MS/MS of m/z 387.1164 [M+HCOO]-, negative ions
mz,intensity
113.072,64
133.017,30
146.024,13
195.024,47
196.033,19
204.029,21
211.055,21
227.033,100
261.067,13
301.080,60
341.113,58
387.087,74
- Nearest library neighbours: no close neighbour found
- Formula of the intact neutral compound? C16H17F3N2O3
- Formula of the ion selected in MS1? C17H18F3N2O5-
- Structure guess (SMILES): C=CCOc1ccc(C(F)(F)F)cc1C(=O)N1CCC(C(N)=O)C1
- Instrument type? Bruker timsTOF Pro 2
- Energy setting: stepped 20/40/60 eV
- CCS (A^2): 183.6
